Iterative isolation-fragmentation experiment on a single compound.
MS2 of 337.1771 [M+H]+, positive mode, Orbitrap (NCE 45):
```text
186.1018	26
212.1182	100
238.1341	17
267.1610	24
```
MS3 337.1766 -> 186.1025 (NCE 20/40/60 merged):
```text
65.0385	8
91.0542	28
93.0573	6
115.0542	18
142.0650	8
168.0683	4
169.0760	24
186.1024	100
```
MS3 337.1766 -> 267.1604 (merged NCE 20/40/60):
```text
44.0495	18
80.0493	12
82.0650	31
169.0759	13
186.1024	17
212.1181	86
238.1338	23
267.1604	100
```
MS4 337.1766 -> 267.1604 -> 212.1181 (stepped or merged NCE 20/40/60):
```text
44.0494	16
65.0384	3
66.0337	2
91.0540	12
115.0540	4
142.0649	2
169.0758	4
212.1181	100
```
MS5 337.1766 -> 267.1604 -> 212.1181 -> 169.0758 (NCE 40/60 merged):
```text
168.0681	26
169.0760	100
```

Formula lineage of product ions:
C18H21N6O+ -(C7H9N3O)-> C11H12N3+
C18H21N6O+ -(C2H2N2O)-> C16H19N4+ -(C3H5N)-> C13H14N3+ -(C2H5N)-> C11H9N2+
Question: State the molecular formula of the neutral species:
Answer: C18H20N6O
Question: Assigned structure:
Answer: Cc1ccccc1-c1ccc(N2CCN(Cc3nnco3)CC2)nn1
